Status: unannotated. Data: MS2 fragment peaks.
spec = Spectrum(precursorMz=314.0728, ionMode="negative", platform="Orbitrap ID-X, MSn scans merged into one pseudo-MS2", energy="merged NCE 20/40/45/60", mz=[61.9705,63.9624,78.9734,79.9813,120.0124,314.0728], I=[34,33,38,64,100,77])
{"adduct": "[M-H]-", "precursor_ion": "C13H17ClN3O2S-", "formula": "C13H18ClN3O2S", "rdbe": "6", "smiles": "S(=O)(=O)(NC1CCCN(c2ccncc2Cl)C1)C1CC1"}
